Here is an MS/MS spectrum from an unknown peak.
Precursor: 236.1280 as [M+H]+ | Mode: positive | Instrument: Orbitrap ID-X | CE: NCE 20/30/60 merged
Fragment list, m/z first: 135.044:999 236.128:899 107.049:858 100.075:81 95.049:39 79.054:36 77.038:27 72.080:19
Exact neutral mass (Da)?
235.1208
Fragment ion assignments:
135.044 C8H7O2+, 107.049 C7H7O+, 100.075 C5H10NO+, 95.049 C6H7O+, 79.054 C6H7+
Neutral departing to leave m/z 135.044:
C5H11NO
Elemental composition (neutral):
C13H17NO3
What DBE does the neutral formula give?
6
What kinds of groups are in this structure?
carboxylic acid; tertiary amine; benzene ring; morpholine
Resolved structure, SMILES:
C1(C)CN(Cc2ccc(C(=O)O)cc2)CCO1
